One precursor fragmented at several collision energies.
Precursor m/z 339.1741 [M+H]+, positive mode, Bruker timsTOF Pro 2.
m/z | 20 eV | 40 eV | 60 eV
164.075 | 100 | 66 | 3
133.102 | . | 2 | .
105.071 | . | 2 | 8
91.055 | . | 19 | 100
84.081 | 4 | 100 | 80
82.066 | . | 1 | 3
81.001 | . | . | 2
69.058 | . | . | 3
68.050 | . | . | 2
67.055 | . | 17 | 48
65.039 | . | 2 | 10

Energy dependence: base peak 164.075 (C6H14NO2S+) at low CE -> 91.055 (C7H7+) at high CE.
1. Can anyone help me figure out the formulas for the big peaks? 164.075 C6H14NO2S+, 91.055 C7H7+, 84.081 C5H10N+, 67.055 C5H7+
2. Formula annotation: C17H26N2O3S
3. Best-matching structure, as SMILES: CC(NC(=O)NCC1(S(C)(=O)=O)CCC1)C(C)c1ccccc1
